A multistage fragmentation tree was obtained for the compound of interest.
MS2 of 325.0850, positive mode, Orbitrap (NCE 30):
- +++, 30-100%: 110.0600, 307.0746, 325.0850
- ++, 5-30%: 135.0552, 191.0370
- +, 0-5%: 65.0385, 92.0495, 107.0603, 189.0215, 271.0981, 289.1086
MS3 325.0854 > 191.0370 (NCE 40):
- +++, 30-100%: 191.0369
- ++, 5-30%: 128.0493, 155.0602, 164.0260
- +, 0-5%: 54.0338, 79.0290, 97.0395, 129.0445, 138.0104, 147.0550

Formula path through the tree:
C17H14ClN4O+ -(C7H6N2O)-> C10H8ClN2+
{"adduct": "[M+H]+", "formula": "C17H13ClN4O", "smiles": "n1c(C(=O)NCc2ccccn2)ccnc1-c1ccc(Cl)cc1"}
